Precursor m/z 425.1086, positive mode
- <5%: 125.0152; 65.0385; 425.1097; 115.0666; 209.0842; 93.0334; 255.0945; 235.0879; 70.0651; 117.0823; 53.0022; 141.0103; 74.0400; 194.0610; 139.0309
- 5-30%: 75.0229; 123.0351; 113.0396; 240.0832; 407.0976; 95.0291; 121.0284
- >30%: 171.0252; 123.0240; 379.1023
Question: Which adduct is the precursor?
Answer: [M+H]+
Question: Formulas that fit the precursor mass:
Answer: C18H18F2N4O4S (-0.8 ppm), C13H18F6N4O3S (+2.2 ppm), C20H19ClF2N2O4 (+2.8 ppm); 137 CHNOPSFCl formulas within 5 ppm
Question: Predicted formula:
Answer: C20H19ClF2N2O4
Question: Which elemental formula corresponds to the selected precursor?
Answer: C20H20ClF2N2O4+
Question: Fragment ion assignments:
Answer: 379.1023 C19H18ClF2N2O2+; 240.0832 C12H12F2NO2+; 171.0252 C8H5F2O2+; 123.0240 C7H4FO+; 75.0229 C6H3+
Question: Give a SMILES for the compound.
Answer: O=C(c1ccccc1OC(F)F)N1CCN(C(=O)C(O)c2ccccc2Cl)CC1
Question: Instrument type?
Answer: Orbitrap ID-X, MSn scans merged into one pseudo-MS2
Question: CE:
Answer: stepped or merged NCE 15/20/40/60
